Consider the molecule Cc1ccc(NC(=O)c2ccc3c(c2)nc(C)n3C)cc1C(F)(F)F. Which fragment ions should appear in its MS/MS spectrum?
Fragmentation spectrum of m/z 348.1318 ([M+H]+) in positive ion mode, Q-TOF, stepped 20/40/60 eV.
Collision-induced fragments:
ProductMz,height
145.076,23
146.084,31
162.035,7
173.071,24
174.065,5
182.042,31
288.113,6
308.119,15
328.126,13
348.133,100
